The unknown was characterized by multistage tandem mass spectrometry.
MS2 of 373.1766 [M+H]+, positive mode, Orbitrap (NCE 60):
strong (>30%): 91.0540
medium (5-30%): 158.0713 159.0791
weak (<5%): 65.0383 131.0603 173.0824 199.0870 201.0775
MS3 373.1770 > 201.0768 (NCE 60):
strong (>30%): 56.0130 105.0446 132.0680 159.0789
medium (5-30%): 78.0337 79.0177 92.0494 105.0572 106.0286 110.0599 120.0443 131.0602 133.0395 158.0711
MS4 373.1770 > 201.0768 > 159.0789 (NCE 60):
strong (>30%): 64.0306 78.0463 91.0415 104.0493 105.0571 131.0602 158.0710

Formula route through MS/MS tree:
C21H21N6O+ -(C11H12N2)-> C10H9N4O+ -(CNO)-> C9H9N3+
1. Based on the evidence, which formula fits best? C21H20N6O
2. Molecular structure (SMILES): c1(CNC(=O)c2cnn(Cc3ccccc3)c2C)ccc(-n2ccnc2)nc1
